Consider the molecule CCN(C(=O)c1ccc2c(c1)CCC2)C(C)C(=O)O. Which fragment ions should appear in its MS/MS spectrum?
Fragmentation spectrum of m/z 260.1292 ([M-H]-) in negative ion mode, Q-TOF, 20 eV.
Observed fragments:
strong (>30%): 214.1242 260.1292 117.0711 188.1086
medium (5-30%): 216.1390
weak (<5%): 185.0830 145.0660 186.0920
Ion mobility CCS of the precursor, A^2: 169.4
